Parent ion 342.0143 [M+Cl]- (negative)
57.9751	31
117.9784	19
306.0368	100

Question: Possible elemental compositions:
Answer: C13H13N3O2S2 (-0.1 ppm), C8H5F4N7O2 (+2.6 ppm), C6H10F4N5O3P (-2.7 ppm); 36 CHNOPSFCl formulas within 5 ppm
Question: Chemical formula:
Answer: C13H13N3O2S2
Question: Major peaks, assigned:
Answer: 306.0368 C13H12N3O2S2-, 117.9784 C3H4NS2-, 57.9751 CNS-
Question: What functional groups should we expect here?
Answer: thioether; benzene ring; pyrimidine
Question: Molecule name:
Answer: 3-[2-(4,5-dihydro-1,3-thiazol-2-ylsulfanyl)ethyl]-2,4(1H,3H)-quinazolinedione
Question: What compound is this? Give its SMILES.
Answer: O=c1[nH]c2ccccc2c(=O)n1CCSC1=NCCS1
Question: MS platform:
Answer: Orbitrap ID-X
Question: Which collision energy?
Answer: NCE 15
